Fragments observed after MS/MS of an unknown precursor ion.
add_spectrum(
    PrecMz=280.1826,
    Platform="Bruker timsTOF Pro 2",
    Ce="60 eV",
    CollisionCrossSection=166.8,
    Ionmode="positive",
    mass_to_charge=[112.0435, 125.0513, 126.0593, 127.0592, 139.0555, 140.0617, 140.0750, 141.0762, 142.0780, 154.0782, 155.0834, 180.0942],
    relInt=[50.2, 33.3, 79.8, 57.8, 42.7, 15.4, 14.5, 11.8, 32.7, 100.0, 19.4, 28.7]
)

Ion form [M+H]+; neutral M computed as 280.1826 - 1.0073 = 279.1753.
There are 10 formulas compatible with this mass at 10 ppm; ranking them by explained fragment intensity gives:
C15H22FN3O +2.3 ppm, 82%
C10H25N5O2S +8.7 ppm, 70%
C8H19F2N9 +7.8 ppm, 45%
C18H21N3 +6.4 ppm, 42%
C13H27FNO2P -3.7 ppm, 36%
The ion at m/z 142.0780 discriminates the candidates: C15H22FN3O gives C6H9FN3+, while C10H25N5O2S offers no subformula.
Most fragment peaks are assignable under C15H22FN3O, so it is kept (+2.3 ppm, RDBE 6).
Formulas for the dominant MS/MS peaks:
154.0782 C7H9FN3+, loss of C8H14O
142.0780 C6H9FN3+, loss of C9H14O
126.0593 C6H7FN2+, loss of C9H16NO
125.0513 C6H6FN2+, loss of C9H17NO
112.0435 C5H5FN2+, loss of C10H18NO
Verdict: 4-ethyl-5-fluoro-6-[4-(oxolan-2-yl)piperidin-1-yl]pyrimidine, formula C15H22FN3O, SMILES CCc1ncnc(N2CCC(C3CCCO3)CC2)c1F.
